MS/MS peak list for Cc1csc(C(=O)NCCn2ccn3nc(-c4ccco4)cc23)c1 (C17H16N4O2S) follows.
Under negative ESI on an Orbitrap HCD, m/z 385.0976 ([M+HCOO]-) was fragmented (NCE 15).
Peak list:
44.998:15 172.050:84 339.090:100
